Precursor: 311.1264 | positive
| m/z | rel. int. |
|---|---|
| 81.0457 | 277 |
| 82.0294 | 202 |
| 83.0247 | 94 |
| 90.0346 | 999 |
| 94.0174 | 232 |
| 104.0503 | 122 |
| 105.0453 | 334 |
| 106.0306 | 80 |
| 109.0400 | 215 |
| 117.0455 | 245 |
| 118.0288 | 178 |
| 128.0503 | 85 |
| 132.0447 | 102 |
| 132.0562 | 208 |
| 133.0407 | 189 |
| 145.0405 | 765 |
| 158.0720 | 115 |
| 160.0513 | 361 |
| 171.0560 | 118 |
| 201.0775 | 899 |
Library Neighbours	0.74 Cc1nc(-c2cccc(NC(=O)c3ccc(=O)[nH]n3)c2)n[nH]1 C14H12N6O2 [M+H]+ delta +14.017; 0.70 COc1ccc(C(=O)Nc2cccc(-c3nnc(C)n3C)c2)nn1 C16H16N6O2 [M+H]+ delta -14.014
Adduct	[M+H]+
Neutral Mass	310.1178
Candidate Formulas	C9H19ClF4N4O (+2.5 ppm), C17H17F3O2 (+3.4 ppm), C15H14N6O2 (+4.2 ppm); 44 CHNOPSFCl formulas within 10 ppm
Formula	C15H14N6O2
Fragments	201.0775 C10H9N4O+; 158.0720 C9H8N3+; 118.0288 C7H4NO+; 109.0400 C5H5N2O+; 104.0503 C7H6N+; 90.0346 C6H4N+; 81.0457 C4H5N2+
Smiles	COc1ccc(C(=O)Nc2cccc(-c3n[nH]c(C)n3)c2)nn1
Instrument	Bruker timsTOF Pro 2
Collision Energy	60 eV
Ccs	181.9
